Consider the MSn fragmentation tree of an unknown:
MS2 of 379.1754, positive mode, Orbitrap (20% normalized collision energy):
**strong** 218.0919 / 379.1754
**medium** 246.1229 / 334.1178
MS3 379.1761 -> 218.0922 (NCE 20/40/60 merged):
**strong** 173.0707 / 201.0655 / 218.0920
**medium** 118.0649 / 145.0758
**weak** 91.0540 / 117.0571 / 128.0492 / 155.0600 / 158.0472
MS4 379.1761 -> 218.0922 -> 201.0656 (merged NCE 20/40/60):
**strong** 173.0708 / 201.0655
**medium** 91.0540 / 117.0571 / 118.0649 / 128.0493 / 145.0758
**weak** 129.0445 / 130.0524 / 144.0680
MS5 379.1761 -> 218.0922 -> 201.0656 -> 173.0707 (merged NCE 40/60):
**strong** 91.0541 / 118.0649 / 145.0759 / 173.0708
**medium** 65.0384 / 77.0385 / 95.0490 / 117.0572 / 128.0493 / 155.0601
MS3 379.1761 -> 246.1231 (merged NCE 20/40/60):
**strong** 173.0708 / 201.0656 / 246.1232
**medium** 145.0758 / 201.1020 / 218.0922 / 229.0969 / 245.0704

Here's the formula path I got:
C21H23N4O3+ -(C10H11NO)-> C11H12N3O2+ -(H3N)-> C11H9N2O2+ -(CO)-> C10H9N2O+
C21H23N4O3+ -(C8H7NO)-> C13H16N3O2+
{"adduct": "[M+H]+", "formula": "C21H22N4O3", "smiles": "c1(OC)cc(C#N)ccc1C1C(C(N)=O)=C(C)Nc2c(C)cnc(OCC)c21", "name": "Finerenone"}
